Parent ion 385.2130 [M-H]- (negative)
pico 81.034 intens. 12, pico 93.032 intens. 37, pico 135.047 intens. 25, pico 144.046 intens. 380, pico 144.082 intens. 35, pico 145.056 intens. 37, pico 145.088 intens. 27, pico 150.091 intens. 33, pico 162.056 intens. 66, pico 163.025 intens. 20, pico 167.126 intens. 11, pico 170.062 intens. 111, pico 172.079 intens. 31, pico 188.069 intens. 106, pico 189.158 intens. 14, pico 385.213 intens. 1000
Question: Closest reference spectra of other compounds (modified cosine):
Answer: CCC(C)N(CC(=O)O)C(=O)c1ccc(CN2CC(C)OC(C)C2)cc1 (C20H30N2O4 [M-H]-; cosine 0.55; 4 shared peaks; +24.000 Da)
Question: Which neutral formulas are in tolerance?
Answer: C22H30N2O4 (-0.7 ppm), C23H31FN2S (+2.8 ppm), C15H36ClN4O3P (-2.8 ppm), C16H36Cl2N4O2 (-3.3 ppm), C15H35N2O7P (+5.4 ppm); 58 CHNOPSFCl formulas within 10 ppm
Question: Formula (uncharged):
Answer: C22H30N2O4
Question: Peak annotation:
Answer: 170.062 C11H8NO-, 162.056 C9H8NO2-, 144.046 C9H6NO-
Question: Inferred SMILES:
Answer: C1CCC2(C1)CN(C(=O)C1CCCN1C(=O)c1ccccc1O)CC(C)(C)O2
Question: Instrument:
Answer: Bruker timsTOF Pro 2
Question: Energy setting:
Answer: stepped 20/40/60 eV
Question: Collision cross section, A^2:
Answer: 197.0
